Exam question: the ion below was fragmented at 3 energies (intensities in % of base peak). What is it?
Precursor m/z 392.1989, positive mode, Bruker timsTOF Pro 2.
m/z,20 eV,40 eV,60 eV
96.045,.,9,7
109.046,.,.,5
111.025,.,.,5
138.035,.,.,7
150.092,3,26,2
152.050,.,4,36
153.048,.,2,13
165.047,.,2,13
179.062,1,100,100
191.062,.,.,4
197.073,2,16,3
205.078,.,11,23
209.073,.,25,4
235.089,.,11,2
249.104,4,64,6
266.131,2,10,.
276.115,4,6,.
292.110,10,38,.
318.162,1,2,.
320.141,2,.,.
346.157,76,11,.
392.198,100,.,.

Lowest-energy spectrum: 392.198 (C20H27FN3O4+) on top. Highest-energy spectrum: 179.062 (C9H8FN2O+) on top.
Adduct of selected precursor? [M+H]+. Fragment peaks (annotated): 346.157 C18H21FN3O3+; 292.110 C14H15FN3O3+; 249.104 C13H14FN2O2+; 235.089 C12H12FN2O2+; 209.073 C10H10FN2O2+; 205.078 C11H10FN2O+; 197.073 C9H10FN2O2+; 179.062 C9H8FN2O+. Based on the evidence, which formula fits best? C20H26FN3O4. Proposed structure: CCOC(C(=O)NCC1(C)CN(c2nc3c(F)cccc3o2)CCO1)C1CC1.
